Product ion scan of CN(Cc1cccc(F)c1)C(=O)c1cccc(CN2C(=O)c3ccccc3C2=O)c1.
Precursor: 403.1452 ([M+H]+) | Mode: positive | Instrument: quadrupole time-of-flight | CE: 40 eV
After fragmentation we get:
+++ (30-100%): 109.0456 [C7H6F+] 264.0660 [C16H10NO3+]. ++ (5-30%): 119.0501 130.0292 [C8H4NO+] 160.0401 236.0712 277.0978. + (0-5%): 83.0295.
